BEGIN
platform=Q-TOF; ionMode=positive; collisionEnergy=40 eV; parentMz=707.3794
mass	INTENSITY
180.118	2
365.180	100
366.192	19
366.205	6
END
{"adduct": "[2M+Na]+", "neutral_mass": "342.1943", "formula": "C20H26N2O3", "smiles": "O=C1CC2(CCCC2)C(=O)N1CC(O)CN1CCc2ccccc2C1", "name": "2-[2-hydroxy-3-(1,2,3,4-tetrahydroisoquinolin-2-yl)propyl]-2-azaspiro[4.4]nonane-1,3-dione"}
